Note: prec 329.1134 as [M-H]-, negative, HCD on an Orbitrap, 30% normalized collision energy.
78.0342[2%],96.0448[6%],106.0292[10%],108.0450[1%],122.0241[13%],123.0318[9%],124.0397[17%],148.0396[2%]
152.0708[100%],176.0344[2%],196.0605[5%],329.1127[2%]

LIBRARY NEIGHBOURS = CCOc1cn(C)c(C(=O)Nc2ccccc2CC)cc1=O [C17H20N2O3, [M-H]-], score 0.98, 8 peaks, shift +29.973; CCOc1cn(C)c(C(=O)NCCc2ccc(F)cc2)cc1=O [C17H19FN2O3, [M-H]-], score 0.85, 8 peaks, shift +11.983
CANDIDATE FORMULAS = C17H21ClF2O2 (+2.6 ppm), C17H18N2O5 (-2.7 ppm), C17H24ClFOS (-4.1 ppm); 29 CHNOPSFCl formulas within 5 ppm
FORMULA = C17H18N2O5
FRAGMENTS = 152.0708 C8H10NO2-, 124.0397 C6H6NO2-, 123.0318 C6H5NO2-, 122.0241 C6H4NO2-, 106.0292 C6H4NO-
SMILES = CCOc1cn(C)c(C(=O)NCc2ccc3c(c2)OCO3)cc1=O
